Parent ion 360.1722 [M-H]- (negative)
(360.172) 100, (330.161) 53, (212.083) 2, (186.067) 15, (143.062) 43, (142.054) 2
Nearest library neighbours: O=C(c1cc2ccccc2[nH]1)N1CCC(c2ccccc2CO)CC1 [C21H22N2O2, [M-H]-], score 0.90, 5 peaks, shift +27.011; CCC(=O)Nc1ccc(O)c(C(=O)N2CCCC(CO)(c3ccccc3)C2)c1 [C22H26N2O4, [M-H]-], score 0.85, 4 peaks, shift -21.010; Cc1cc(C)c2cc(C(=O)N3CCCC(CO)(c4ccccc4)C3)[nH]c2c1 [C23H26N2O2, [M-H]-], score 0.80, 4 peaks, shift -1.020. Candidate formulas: C16H28ClF4NO (-0.2 ppm), C15H23N9S (-0.7 ppm), C22H23N3O2 (+1.2 ppm), C16H29Cl2N5 (-1.5 ppm), C10H29FN7O2PS (-8.4 ppm); 59 CHNOPSFCl formulas within 10 ppm. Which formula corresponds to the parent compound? C22H23N3O2. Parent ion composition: C22H22N3O2-. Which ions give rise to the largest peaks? 330.161 C21H20N3O-, 186.067 C10H8N3O-, 143.062 C9H7N2-. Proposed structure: O=C(c1c[nH]c(-c2ccccc2)n1)N1CCCC(CO)(c2ccccc2)C1. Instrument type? Bruker timsTOF Pro 2. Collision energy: stepped 20/40/60 eV. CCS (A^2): 188.2.
